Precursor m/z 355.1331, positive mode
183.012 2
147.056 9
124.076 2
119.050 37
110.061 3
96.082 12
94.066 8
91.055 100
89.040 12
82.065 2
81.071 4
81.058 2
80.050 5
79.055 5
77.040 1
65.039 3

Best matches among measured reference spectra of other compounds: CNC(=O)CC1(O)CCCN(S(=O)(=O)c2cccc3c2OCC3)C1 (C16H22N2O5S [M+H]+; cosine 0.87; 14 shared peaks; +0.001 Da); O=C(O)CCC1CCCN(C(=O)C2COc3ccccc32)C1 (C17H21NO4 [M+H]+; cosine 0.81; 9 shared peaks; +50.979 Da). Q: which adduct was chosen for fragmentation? [M+H]+. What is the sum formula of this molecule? C16H22N2O5S. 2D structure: CNC(=O)CC1(O)CCCN(S(=O)(=O)c2ccc3c(c2)COC3)C1. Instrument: Bruker timsTOF Pro 2. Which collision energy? 60 eV. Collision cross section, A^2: 180.4.
